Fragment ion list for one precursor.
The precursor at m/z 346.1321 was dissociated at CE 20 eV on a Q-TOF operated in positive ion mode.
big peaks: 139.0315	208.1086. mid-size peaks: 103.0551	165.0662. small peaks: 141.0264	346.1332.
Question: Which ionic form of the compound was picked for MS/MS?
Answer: [M+H]+
Question: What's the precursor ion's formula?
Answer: C18H21ClN3O2+
Question: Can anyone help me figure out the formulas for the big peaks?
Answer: 208.1086 C10H14N3O2+; 165.0662 C8H9N2O2+; 139.0315 C8H8Cl+; 103.0551 C8H7+
Question: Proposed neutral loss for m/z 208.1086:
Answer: C8H7Cl
Question: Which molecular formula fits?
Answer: C18H20ClN3O2
Question: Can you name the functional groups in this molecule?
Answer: amide, tertiary amine, benzene ring, pyridine, piperazine, aryl chloride
Question: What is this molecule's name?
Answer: 4-{4-[1-(4-chlorophenyl)ethyl]piperazine-1-carbonyl}-1,2-dihydropyridin-2-one
Question: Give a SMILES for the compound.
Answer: CC(c1ccc(Cl)cc1)N1CCN(C(=O)c2cc[nH]c(=O)c2)CC1
